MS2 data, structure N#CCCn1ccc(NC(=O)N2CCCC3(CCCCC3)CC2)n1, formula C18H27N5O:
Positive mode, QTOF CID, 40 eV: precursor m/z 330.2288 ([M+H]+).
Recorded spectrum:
81.0702 : 0.06 C6H9+
83.0860 : 0.02 C6H11+
95.0859 : 0.14 C7H11+
109.1017 : 0.14 C8H13+
110.0353 : 0.23 C4H4N3O+
163.0624 : 0.14 C7H7N4O+
168.1753 : 1.00 C11H22N+
194.1547 : 0.06 C12H20NO+
330.2290 : 0.06 C18H28N5O+
CCS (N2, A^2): 186.4
